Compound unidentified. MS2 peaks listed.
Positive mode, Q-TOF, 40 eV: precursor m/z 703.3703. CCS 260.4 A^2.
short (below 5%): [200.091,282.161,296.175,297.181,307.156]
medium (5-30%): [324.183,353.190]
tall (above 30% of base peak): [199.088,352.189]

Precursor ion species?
[2M+H]+
What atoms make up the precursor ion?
C36H43N14O2+
Main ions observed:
352.189 C18H22N7O+, 199.088 C12H11N2O+
Candidate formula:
C18H21N7O
What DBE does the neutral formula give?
12
Enter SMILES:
Cc1cc(C)n(-c2ccc(C(=O)N3CCCC(c4nnn[nH]4)C3)cc2)n1
Record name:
1-[4-(3,5-dimethyl-1H-pyrazol-1-yl)benzoyl]-3-(1H-1,2,3,4-tetrazol-5-yl)piperidine
